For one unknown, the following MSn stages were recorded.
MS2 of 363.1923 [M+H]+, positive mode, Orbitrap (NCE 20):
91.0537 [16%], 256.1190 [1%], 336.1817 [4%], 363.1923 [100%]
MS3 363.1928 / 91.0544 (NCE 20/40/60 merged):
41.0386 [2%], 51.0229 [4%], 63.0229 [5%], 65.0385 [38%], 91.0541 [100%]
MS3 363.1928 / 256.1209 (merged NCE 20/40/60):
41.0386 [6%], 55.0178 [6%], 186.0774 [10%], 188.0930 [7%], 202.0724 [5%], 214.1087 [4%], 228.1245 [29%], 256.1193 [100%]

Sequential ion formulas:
C20H23N6O+, minus C13H16N6O gives C7H7+
C20H23N6O+, minus C7H9N gives C13H14N5O+
- What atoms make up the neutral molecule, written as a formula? C20H22N6O
- Assigned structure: O=C1CC(CNc2ncnc3c2ncn3C2CC2)CN1Cc1ccccc1
